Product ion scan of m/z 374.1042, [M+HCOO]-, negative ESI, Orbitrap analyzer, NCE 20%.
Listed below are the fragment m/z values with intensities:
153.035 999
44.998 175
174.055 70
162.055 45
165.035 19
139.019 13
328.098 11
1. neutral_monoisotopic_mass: 329.1063
2. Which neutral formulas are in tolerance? C10H17F6NO4 (-0.5 ppm), C11H24NO6PS (-0.6 ppm), C18H16FNO4 (-1.0 ppm), C13H16F5NO3 (+2.9 ppm); 30 CHNOPSFCl formulas within 5 ppm
3. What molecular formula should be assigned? C18H16FNO4
4. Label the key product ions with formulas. 44.998 CHO2-
5. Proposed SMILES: O=C(Cc1ccccc1)NCC(=O)OCC(=O)c1ccc(F)cc1
